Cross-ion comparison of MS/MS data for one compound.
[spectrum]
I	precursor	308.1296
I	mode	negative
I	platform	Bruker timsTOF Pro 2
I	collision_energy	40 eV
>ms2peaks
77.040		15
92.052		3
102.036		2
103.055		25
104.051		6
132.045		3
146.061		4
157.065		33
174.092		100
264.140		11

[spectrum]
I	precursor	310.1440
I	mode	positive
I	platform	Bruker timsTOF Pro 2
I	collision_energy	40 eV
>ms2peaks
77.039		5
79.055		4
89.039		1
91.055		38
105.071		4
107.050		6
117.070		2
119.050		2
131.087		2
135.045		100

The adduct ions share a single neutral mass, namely 309.1369 from 308.1296 as [M-H]-, 309.1367 from 310.1440 as [M+H]+.
1. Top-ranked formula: C19H19NO3
2. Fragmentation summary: from the [M+H]+ precursor, 135.045 C8H7O2+; 107.050 C7H7O+; 91.055 C7H7+; 79.055 C6H7+; 77.039 C6H5+
3. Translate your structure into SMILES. O=C(CC1(c2ccccc2)CC1)NCc1cccc(C(=O)O)c1
